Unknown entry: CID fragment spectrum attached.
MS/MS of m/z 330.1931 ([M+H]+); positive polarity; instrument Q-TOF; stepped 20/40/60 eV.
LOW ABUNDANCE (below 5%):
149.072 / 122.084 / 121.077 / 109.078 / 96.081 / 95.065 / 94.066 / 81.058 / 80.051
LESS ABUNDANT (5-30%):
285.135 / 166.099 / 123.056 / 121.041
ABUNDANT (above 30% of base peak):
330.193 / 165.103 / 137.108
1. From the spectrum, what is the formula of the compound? C17H23N5O2
2. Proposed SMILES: Cc1nn(C)c(C)c1C(C)C(=O)Nc1ccc(C(=O)N(C)C)cn1
